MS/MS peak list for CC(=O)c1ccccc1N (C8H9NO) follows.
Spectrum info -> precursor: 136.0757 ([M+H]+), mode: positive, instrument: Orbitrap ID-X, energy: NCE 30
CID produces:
118.0650=100 = C8H8N+, 91.0541=31 = C7H7+, 94.0649=13 = C6H8N+, 136.0757=12 = C8H10NO+, 43.0178=9 = C2H3O+, 117.0573=6 = C8H7N+
